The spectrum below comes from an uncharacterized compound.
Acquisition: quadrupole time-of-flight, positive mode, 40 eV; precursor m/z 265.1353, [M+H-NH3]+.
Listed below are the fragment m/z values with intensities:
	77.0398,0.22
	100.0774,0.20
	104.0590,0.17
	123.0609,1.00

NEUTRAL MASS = 281.1540
PRECURSOR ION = C14H18FN2O2+
FRAGMENTS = 123.0609 C8H8F+; 100.0774 C5H10NO+
FORMULA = C14H20FN3O2
RDBE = 6
GROUPS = amide, urea, benzene ring, aryl fluoride
SMILES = CC(C)(CNC(=O)NCCc1ccc(F)cc1)C(N)=O
